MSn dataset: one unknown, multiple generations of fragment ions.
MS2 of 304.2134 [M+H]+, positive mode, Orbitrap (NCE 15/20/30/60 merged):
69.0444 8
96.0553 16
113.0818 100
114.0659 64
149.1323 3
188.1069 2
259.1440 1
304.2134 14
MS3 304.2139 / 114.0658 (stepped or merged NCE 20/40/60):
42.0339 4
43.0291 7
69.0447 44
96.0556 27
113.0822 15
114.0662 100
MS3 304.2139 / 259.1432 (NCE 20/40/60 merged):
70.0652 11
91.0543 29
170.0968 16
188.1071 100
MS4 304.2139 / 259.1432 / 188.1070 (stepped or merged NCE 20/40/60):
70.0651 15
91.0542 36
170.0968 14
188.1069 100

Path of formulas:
C16H26N5O+, minus C3H9 gives C13H17N5O+, minus CH3N4 gives C12H14NO+
formula	C16H25N5O
name	1-[(adamantan-2-yl)methyl]-3-[(1-methyl-1H-1,2,4-triazol-3-yl)methyl]urea
smiles	Cn1cnc(CNC(=O)NCC2C3CC4CC(C3)CC2C4)n1
